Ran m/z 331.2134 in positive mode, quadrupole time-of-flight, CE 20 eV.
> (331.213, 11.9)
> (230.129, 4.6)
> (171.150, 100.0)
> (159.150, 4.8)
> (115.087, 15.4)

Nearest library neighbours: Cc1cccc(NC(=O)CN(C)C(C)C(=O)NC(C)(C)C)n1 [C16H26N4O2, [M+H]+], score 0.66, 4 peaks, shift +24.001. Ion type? [M+H]+. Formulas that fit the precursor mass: C9H28FN8O2P (+1.3 ppm), C18H26N4O2 (+1.7 ppm), C17H31ClN2O2 (-3.9 ppm); 20 CHNOPSFCl formulas within 10 ppm. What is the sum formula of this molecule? C18H26N4O2. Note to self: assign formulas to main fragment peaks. 230.129 C13H16N3O+; 171.150 C9H19N2O+; 159.150 C8H19N2O+; 115.087 C5H11N2O+. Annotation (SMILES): CCN(CCc1nc(-c2ccccc2)no1)CC(=O)NC(C)(C)C.
